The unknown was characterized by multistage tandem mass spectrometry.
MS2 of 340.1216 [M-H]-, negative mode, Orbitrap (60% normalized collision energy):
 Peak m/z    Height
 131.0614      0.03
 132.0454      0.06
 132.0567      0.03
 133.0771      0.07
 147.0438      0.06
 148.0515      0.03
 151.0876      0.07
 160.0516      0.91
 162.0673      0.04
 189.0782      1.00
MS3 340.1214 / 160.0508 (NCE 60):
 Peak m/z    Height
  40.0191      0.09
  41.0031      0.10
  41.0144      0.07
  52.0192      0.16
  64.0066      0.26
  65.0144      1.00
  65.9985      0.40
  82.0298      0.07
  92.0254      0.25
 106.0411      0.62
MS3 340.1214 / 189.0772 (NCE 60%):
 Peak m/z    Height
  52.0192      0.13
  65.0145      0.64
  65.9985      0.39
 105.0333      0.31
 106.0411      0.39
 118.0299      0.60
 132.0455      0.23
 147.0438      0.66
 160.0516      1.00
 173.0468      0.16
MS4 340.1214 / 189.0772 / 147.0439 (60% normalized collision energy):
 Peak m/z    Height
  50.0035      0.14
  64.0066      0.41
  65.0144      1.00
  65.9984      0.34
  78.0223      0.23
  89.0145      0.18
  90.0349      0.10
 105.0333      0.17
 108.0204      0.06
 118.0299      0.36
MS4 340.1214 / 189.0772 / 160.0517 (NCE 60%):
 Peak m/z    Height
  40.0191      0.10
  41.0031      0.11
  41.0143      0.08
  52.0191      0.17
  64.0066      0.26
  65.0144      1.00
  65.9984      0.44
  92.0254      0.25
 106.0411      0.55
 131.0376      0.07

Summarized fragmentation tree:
C17H15FN5O2-, minus C9H9FN2O gives C8H6N3O-
C17H15FN5O2-, minus C8H6FNO gives C9H9N4O-, minus C2H4N gives C7H5N3O-
C17H15FN5O2-, minus C8H6FNO gives C9H9N4O-, minus CH3N gives C8H6N3O-
Q: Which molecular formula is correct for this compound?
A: C17H16FN5O2
Q: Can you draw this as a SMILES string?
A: O=C(NCc1ccc(F)cc1)N1CCc2nc3cc[nH]n3c(=O)c2C1
